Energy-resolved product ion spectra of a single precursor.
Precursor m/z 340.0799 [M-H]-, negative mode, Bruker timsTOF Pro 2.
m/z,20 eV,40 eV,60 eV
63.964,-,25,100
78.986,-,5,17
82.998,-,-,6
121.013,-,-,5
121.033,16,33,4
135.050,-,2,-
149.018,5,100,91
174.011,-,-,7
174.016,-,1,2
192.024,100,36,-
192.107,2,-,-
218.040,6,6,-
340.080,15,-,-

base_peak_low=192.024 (C8H6N3OS-); base_peak_high=63.964 (O2S-)
Q: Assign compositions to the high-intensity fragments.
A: 192.024 C8H6N3OS-, 149.018 C7H5N2S-, 121.033 C4H9O2S-, 78.986 CH3O2S-, 63.964 O2S-
Q: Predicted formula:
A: C14H19N3O3S2
Q: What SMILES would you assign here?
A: CC(C)(C)S(=O)(=O)CCNC(=O)c1cc(-c2cccs2)n[nH]1
